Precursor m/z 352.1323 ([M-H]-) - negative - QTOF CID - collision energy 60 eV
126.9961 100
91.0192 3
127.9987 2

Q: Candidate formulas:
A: C18H24ClNO4 (+0.5 ppm), C10H24N7O3PS (-0.9 ppm), C12H22F2N5O3P (-9.2 ppm); 66 CHNOPSFCl formulas within 10 ppm
Q: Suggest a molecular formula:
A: C18H24ClNO4
Q: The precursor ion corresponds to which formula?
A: C18H23ClNO4-
Q: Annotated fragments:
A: 126.9961 C6H4ClO-
Q: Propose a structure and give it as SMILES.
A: CC(C)(CC(=O)O)CC(=O)N1CCC(Oc2ccccc2Cl)CC1
Q: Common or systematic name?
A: 5-[4-(2-chlorophenoxy)piperidin-1-yl]-3,3-dimethyl-5-oxopentanoic acid
